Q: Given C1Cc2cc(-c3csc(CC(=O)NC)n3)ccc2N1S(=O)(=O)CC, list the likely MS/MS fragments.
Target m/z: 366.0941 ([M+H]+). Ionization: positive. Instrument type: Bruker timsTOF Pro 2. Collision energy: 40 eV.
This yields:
Dominant (> 30 %): 246.083	272.086. Intermediate (5–30 %): 187.045	213.049	214.056	215.046	241.044. Minor (≤ 5 %): 173.030	174.038	228.072	254.075	307.058.
CCS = 190.8
